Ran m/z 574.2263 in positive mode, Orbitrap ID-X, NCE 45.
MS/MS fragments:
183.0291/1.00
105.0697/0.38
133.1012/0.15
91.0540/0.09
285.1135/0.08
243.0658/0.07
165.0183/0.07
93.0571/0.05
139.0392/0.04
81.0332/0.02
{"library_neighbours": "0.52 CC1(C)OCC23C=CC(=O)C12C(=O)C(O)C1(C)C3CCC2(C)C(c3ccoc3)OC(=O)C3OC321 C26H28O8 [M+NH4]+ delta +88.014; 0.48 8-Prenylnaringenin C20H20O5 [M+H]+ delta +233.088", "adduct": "[M+H]+", "neutral_mass": "573.2185", "candidate_formulas": "C33H35NO6S (+0.9 ppm), C19H41F2N3O10S2 (-2.0 ppm), C29H35NO11 (-3.5 ppm), C17H33ClF5N9O5 (-4.0 ppm); 250 CHNOPSFCl formulas within 5 ppm", "formula": "C33H35NO6S", "fragments": "133.1012 C10H13+, 105.0697 C8H9+, 91.0540 C7H7+", "rdbe": "17", "class": "Benzene and substituted derivatives / Anilides", "name": "TW-37", "smiles": "CC(C)c1ccccc1Cc1cc(C(=O)Nc2ccc(S(=O)(=O)c3ccccc3C(C)(C)C)cc2)c(O)c(O)c1O"}
